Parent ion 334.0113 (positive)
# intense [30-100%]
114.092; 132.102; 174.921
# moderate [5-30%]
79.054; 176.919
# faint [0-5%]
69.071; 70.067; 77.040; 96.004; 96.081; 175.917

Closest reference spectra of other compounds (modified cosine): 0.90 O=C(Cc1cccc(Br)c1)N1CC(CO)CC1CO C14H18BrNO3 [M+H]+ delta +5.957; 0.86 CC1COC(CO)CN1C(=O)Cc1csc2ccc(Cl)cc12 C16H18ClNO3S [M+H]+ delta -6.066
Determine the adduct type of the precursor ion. [M+H]+
Mass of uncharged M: 333.0034
Deduce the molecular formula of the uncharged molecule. C12H16BrNO3S
Molecular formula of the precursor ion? C12H17BrNO3S+
Major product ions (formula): 174.921 C5H4BrS+, 132.102 C6H14NO2+, 114.092 C6H12NO+, 96.081 C6H10N+, 96.004 C5H4S+, 79.054 C6H7+
Which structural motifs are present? amide, alcohol, pyrrolidine, thiophene, aryl bromide
Name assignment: rac-1-[(2R,5R)-2,5-bis(hydroxymethyl)pyrrolidin-1-yl]-2-(4-bromothiophen-3-yl)ethan-1-one
Inferred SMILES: O=C(Cc1cscc1Br)N1C(CO)CCC1CO
Instrument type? Bruker timsTOF Pro 2
CE: 40 eV
CCS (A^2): 161.3
